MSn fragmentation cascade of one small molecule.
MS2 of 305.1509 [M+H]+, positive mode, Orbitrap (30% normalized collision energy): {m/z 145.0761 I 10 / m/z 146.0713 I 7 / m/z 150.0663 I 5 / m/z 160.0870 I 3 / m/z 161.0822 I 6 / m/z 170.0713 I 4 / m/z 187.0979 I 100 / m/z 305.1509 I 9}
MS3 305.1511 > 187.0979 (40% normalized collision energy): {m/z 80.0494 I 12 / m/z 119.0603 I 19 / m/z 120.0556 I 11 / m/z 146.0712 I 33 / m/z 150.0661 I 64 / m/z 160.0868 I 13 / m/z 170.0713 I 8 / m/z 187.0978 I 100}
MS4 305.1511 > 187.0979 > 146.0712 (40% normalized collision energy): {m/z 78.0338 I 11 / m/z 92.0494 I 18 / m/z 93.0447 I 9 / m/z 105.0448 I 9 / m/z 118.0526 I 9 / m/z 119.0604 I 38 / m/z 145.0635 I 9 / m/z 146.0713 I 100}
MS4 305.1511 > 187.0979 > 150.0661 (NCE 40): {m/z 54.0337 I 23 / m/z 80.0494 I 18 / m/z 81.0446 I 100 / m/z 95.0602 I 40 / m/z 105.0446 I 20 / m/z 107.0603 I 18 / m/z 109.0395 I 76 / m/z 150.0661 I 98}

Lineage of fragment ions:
C17H17N6+ -(C7H6N2)-> C10H11N4+ -(C2H3N)-> C8H8N3+
- Which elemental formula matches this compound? C17H16N6
- Annotated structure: c1cccc2c1ncn2C1CN(c2nccn3nc(C)cc23)C1
